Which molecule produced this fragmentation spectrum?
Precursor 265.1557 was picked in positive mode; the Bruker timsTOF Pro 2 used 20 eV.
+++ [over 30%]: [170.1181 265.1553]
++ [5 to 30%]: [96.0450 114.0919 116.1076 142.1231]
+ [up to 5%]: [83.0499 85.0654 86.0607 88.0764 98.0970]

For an [M+H]+ ion, the uncharged species has mass 265.1557 - 1.0073 = 264.1484 Da.
Accurate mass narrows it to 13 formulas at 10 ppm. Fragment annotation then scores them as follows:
C11H21FN2O4 -0.4 ppm, 87%
C14H20N2O3 +3.9 ppm, 100%
C8H21N6O2P +7.8 ppm, 44%
C11H24N2O3S -8.9 ppm, 87%
C9H18F2N6O -9.8 ppm, 44%
Most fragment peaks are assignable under C14H20N2O3, so it is kept (+3.9 ppm, RDBE 6).
Fragment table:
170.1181 C9H16NO2+, loss of C5H5NO
142.1231 C8H16NO+, loss of C6H5NO2
116.1076 C6H14NO+, loss of C8H7NO2
114.0919 C6H12NO+, loss of C8H9NO2
96.0450 C5H6NO+, loss of C9H15NO2
86.0607 C4H8NO+, loss of C10H13NO2
For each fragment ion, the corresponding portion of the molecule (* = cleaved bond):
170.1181 *C(C)C(=O)N(C)CC1CCCO1
116.1076 *N(C)CC1CCCO1
114.0919 *N(C)CC1CCCO1
96.0450 *Oc1cccnc1
Everything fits CC(Oc1cccnc1)C(=O)N(C)CC1CCCO1, a C14H20N2O3 molecule.
